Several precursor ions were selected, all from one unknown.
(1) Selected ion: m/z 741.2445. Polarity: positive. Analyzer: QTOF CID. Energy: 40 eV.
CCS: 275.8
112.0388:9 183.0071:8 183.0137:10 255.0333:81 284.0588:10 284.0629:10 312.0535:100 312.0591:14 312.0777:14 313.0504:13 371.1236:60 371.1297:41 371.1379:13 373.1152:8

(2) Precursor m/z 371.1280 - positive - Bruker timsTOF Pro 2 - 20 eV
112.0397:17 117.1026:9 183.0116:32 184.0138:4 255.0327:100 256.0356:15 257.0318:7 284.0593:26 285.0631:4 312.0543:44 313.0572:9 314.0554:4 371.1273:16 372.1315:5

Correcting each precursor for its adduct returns 370.1186 from 741.2445 as [2M+H]+, 370.1207 from 371.1280 as [M+H]+.
Q: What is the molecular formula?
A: C16H22N2O6S
Q: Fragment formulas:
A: from the [2M+H]+ precursor, 312.0535 C13H14NO6S+; 284.0588 C12H14NO5S+; 112.0388 C5H6NO2+
Q: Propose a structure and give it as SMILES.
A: CC(C)NC(=O)CNC(=O)CCS(=O)(=O)c1ccc2c(c1)OCCO2
